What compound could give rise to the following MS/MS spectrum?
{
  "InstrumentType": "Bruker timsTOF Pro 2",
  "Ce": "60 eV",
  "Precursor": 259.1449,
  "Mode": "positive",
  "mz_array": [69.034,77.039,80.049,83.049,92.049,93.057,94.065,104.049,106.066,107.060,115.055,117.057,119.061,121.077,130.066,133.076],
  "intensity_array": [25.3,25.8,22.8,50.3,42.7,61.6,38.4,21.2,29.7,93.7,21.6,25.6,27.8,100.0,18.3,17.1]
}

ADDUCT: [M+H]+
FORMULA: C15H18N2O2
SMILES: C1(C(=O)Nc2ccc(N3CCCC3=O)cc2)CC1C
